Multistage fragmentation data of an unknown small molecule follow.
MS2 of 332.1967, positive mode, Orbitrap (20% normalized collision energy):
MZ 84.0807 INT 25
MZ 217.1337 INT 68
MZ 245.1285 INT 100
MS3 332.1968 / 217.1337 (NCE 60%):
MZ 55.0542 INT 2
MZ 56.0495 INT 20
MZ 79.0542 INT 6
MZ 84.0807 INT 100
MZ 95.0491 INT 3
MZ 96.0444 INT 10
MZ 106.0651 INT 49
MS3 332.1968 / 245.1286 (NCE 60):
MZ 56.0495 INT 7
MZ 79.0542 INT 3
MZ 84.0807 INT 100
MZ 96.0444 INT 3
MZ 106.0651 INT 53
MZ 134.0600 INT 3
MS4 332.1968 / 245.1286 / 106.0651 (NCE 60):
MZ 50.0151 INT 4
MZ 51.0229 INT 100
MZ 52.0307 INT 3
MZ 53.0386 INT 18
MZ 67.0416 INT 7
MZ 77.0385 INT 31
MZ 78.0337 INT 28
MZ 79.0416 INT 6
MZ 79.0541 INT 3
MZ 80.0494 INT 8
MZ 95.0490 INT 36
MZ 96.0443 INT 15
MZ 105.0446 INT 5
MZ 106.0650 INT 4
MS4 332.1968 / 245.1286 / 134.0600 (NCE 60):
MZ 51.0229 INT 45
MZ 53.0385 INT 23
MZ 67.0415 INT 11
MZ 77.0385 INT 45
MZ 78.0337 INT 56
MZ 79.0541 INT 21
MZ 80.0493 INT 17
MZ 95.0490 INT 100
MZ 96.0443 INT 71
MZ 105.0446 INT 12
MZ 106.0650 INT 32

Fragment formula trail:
C18H26N3O3+, minus C5H9NO2 gives C13H17N2O+
C18H26N3O3+, minus C4H9NO gives C14H17N2O2+, minus C7H9NO2 gives C7H8N+
C18H26N3O3+, minus C4H9NO gives C14H17N2O2+, minus C6H9NO gives C8H8NO+
adduct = [M+H]+
formula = C18H25N3O3
smiles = CC(C(=O)N1CCCCC1C(=O)N1CCOCC1)c1cccnc1
